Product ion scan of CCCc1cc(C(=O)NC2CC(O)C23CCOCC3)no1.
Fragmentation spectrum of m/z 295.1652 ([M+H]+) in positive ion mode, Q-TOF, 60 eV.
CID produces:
m/z | Abund | assignment
77.0392 | 80 | C6H5+
79.0547 | 18 | C6H7+
81.0703 | 7 | C6H9+
91.0545 | 44 | C7H7+
93.0704 | 18 | C7H9+
103.0547 | 20 | C8H7+
105.0718 | 18 | C8H9+
138.0557 | 100 | C7H8NO2+
CCS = 170.7
